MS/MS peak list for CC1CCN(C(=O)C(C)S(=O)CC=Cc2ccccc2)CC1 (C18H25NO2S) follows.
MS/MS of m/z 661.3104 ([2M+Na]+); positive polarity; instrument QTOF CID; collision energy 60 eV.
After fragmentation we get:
98.9881 <6> [C2H4NaOS+]
120.0794 <9> [C6H11NNa+]
225.0806 <100> [C9H16NNaO2S+]
Collision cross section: 269.0
